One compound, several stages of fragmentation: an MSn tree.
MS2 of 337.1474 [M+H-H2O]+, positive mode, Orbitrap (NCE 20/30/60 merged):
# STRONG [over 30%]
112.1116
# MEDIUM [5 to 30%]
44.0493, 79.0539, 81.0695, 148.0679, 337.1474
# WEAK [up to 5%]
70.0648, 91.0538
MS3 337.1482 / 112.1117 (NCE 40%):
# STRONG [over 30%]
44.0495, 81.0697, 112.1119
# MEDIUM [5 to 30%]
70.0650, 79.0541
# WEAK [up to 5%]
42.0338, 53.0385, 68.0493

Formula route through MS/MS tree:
C18H23ClFN2O+, minus C11H9ClFNO gives C7H14N+
{"formula": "C18H24ClFN2O2", "smiles": "CN(CC1(O)CCCC1)C(=O)NC1CC(c2ccc(F)c(Cl)c2)C1"}
